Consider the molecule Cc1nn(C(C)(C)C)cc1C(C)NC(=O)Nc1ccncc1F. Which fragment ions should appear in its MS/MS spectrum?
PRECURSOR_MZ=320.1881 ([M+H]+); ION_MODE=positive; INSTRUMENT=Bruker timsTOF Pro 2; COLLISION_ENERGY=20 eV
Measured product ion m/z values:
strong (>30%): 264.127 109.075 135.083 113.050 139.030 152.081 195.058 209.128
CCS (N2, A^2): 180.4
